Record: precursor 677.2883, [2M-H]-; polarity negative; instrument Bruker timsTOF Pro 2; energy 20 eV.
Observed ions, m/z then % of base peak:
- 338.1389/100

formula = C20H21NO4
smiles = O=C(O)C1COCCN1C(=O)CC(c1ccccc1)c1ccccc1
